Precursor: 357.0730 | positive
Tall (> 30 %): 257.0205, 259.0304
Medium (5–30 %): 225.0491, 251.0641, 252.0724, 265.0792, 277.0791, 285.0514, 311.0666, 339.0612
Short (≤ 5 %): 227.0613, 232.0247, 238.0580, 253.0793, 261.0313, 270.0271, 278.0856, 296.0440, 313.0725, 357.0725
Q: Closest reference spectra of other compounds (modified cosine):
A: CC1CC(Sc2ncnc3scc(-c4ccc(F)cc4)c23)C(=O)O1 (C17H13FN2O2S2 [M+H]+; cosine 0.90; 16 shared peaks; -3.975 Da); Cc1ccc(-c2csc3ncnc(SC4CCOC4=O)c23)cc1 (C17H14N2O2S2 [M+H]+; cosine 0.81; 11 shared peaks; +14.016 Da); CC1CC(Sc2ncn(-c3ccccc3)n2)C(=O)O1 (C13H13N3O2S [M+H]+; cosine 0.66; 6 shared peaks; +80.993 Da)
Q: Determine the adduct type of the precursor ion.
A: [M+H]+
Q: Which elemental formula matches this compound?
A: C18H16N2O2S2
Q: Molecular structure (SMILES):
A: Cc1ccc(-c2csc3ncnc(SC4CC(C)OC4=O)c23)cc1
Q: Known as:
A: 5-methyl-3-{[5-(4-methylphenyl)thieno[2,3-d]pyrimidin-4-yl]sulfanyl}oxolan-2-one
Q: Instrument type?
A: Bruker timsTOF Pro 2
Q: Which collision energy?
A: 40 eV
Q: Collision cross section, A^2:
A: 177.8
